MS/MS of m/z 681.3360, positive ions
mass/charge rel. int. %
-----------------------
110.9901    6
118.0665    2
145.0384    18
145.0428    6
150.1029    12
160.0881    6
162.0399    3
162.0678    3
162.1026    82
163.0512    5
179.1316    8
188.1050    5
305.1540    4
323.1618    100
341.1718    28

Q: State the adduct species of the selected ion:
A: [2M+H]+
Q: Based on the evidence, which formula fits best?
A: C17H20N6O2
Q: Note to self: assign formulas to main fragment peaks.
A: 341.1718 C17H21N6O2+; 323.1618 C17H19N6O+; 162.1026 C9H12N3+; 162.0678 C8H8N3O+; 160.0881 C9H10N3+; 150.1029 C8H12N3+; 145.0384 C8H5N2O+
Q: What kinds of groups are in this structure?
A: amide, alcohol, pyridine, imidazole
Q: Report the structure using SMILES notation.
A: Cn1cnnc1C1CC(O)C(CNC(=O)c2cn3ccccc3n2)C1
Q: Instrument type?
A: Bruker timsTOF Pro 2
Q: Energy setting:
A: 60 eV
Q: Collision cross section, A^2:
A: 246.6
